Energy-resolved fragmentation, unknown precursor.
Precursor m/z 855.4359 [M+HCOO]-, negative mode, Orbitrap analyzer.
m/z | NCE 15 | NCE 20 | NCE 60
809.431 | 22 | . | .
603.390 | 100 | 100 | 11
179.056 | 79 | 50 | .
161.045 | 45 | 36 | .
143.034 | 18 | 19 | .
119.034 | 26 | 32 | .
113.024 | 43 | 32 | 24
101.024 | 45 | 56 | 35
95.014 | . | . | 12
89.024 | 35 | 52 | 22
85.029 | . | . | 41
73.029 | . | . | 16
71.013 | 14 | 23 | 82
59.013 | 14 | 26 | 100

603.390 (C35H55O8-) rules the low-energy spectrum, and 59.013 (C2H3O2-) rules the high-energy one.
formula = C42H66O15
class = Lipids and lipid-like molecules > Prenol lipids > Terpene glycosides
smiles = C12(C(=O)OC3OC(CO)C(O)C(O)C3O)CCC(C)C(C)C1C1=CCC3C4(C)CCC(OC5OC(CO)C(O)C(O)C5O)C(C)(C)C4CCC3(C)C1(C(=O)O)CC2
main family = Rubiaceae
